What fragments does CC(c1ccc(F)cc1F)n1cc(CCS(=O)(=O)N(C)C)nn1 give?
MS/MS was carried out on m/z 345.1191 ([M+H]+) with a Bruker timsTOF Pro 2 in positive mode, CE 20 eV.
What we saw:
Strong, over 30%: 205.0760 / 160.0182 / 141.0516 | Medium, 5 to 30%: 300.0620 / 345.1193
CCS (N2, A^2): 177.3
